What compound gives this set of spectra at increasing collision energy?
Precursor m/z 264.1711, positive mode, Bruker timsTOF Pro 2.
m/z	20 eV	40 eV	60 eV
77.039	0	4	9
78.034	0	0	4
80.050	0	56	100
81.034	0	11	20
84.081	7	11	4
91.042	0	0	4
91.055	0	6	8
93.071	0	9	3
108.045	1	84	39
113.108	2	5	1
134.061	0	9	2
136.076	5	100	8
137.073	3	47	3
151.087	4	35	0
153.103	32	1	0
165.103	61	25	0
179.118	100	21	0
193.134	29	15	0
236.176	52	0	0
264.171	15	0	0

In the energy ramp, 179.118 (C10H15N2O+) starts as the base peak and 80.050 (C5H6N+) ends as it.
1. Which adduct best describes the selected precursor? [M+H]+
2. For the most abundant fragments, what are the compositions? 236.176 C13H22N3O+, 193.134 C11H17N2O+, 179.118 C10H15N2O+, 165.103 C9H13N2O+, 153.103 C8H13N2O+, 151.087 C8H11N2O+, 137.073 C7H9N2O+, 136.076 C8H10NO+
3. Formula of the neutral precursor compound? C14H21N3O2
4. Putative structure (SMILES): C1CNC(=O)C(C)N(Cc2cccc(OCC)n2)C1
